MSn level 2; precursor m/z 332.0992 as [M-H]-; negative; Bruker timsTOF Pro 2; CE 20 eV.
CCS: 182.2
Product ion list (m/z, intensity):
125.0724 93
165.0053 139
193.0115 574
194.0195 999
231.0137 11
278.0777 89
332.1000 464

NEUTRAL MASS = 333.1060
CANDIDATE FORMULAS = C15H16FN5OS (+1.6 ppm), C12H17F2N5O2S (-1.9 ppm), C19H21Cl2N (+4.1 ppm), C11H22ClF2N3O2S (-7.4 ppm), C10H23NO9S (-8.6 ppm); 65 CHNOPSFCl formulas within 10 ppm
FORMULA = C15H16FN5OS
GROUPS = thioether; benzene ring; aryl fluoride
NAME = 5-tert-butyl-3-({[5-(2-fluorophenyl)-4H-1,2,4-triazol-3-yl]sulfanyl}methyl)-1,2,4-oxadiazole
SMILES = CC(C)(C)c1nc(CSc2nnc(-c3ccccc3F)[nH]2)no1
